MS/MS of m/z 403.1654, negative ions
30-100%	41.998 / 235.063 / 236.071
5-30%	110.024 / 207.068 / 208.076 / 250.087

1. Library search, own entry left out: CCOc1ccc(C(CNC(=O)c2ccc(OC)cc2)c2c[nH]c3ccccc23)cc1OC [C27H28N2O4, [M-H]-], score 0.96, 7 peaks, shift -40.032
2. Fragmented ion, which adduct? [M-H]-
3. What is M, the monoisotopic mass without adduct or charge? 404.1736
4. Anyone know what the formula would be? C24H24N2O4
5. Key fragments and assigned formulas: 236.071 C15H10NO2-, 235.063 C15H9NO2-, 41.998 CNO-
6. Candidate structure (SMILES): CCOc1ccc(C(CNC(=O)c2ccco2)c2c[nH]c3ccccc23)cc1OC
7. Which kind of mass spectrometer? Orbitrap ID-X
8. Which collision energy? 60% (normalized)
